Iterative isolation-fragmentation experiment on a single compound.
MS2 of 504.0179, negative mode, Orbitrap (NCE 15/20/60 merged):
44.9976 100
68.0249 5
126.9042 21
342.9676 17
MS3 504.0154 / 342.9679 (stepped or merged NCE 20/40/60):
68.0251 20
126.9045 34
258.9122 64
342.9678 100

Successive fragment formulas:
C19H15IN5O4-, minus C9H7NO2 gives C10H8IN4O2-
Q: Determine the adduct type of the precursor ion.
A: [M+HCOO]-
Q: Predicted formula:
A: C18H14IN5O2
Q: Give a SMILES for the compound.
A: COc1cc(C=Nn2cnnc2)cc(I)c1OCc1ccccc1C#N
